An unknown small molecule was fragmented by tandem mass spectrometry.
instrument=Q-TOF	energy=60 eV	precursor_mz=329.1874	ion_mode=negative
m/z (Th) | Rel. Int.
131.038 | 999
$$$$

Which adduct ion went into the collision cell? [M-H]-. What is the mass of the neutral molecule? 330.1943. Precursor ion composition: C19H25N2O3-. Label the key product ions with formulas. 131.038 C8H5NO-. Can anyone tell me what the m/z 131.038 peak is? C8H5NO-. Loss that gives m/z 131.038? C11H20NO2. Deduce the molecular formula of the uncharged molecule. C19H26N2O3. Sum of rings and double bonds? 8. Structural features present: amide, methoxy, benzene ring, indole. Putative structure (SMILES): COc1ccc2[nH]c(C(=O)NC3CCC(OC(C)C)CC3)cc2c1. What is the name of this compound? 5-methoxy-N-[4-(propan-2-yloxy)cyclohexyl]-1H-indole-2-carboxamide.
